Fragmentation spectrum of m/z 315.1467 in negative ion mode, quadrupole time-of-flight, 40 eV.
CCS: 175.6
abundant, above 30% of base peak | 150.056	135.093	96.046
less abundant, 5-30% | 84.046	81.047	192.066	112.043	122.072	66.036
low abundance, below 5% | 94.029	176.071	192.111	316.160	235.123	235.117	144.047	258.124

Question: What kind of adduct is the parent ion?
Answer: [M-H]-
Question: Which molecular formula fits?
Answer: C16H20N4O3
Question: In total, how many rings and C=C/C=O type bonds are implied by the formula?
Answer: 9
Question: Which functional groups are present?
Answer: amide; lactam; furan; pyrazole
Question: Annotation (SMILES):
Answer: CN1C(=O)CCC(C(=O)NCc2ccco2)C1c1ccnn1C
